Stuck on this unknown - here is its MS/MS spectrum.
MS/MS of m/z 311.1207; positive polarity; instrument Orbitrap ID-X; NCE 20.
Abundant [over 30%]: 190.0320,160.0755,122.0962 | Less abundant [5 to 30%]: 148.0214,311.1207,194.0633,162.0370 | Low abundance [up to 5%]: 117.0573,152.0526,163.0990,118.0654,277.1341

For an [M+H]+ ion, the uncharged species has mass 311.1207 - 1.0073 = 310.1134 Da.
Of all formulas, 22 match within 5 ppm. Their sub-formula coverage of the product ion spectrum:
C8H16F2N8OS -0.5 ppm, 91%
C10H14N8O4 -1.2 ppm, 100%
C18H18N2OS -1.8 ppm, 100%
C12H17F3N2O4 -2.0 ppm, 74%
C10H20ClFN6S -2.7 ppm, 68%
Equally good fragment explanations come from C18H18N2OS and C10H14N8O4. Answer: C18H18N2OS, with -1.8 ppm error and RDBE 11.
Fragment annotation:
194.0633 C10H12NOS+, loss of C8H7N
190.0320 C10H8NOS+, loss of C8H11N
162.0370 C9H8NS+, loss of C9H11NO
160.0755 C10H10NO+, loss of C8H9NS
148.0214 C8H6NS+, loss of C10H13NO
122.0962 C8H12N+, loss of C10H7NOS
Substructure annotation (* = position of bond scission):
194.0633 *SCC(=O)Nc1cc(C)cc(C)c1
190.0320 *C(=O)CSc1c[nH]c2ccccc12
162.0370 *CSc1c[nH]c2ccccc12
160.0755 *CC(=O)Nc1cc(C)cc(C)c1
Taken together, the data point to c1cccc2[nH]cc(SCC(=O)Nc3cc(C)cc(C)c3)c12 (C18H18N2OS).
